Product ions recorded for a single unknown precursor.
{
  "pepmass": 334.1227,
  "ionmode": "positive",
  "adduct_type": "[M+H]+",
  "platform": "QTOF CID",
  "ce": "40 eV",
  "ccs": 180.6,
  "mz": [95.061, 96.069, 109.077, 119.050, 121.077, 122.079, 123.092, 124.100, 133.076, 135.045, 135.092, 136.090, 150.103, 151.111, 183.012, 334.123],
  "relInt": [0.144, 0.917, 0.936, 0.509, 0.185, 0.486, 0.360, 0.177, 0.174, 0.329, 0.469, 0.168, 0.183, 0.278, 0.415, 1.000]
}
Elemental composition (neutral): C16H19N3O3S. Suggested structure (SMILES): O=S(=O)(NC1CCc2nc(C)cn2C1)c1ccc2c(c1)CCO2.
